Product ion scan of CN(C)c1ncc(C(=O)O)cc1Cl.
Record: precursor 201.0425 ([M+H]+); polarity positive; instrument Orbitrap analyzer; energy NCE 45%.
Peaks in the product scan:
ABUNDANT [>30%]: 158.0002
LESS ABUNDANT [5-30%]: 185.0112; 186.0190; 199.0268; 201.0424
LOW ABUNDANCE [<5%]: 141.0213; 155.0368; 156.9923
